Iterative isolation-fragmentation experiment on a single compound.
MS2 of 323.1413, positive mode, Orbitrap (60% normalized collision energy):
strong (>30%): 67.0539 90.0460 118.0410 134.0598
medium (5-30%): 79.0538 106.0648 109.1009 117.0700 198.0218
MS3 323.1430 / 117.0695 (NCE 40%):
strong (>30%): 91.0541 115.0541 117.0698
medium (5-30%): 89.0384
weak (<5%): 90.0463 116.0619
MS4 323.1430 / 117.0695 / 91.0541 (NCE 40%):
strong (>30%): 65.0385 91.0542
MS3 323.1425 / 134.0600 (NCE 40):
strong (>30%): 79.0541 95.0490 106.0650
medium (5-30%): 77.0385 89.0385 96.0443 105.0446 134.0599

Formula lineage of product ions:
C16H23N2O3S+, minus C8H15NO2S gives C8H8NO+
1. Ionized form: [M+H]+
2. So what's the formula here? C16H22N2O3S
3. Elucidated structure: NS(=O)(=O)Cc1cccc(C(=O)NC2CC23CCCCC3)c1
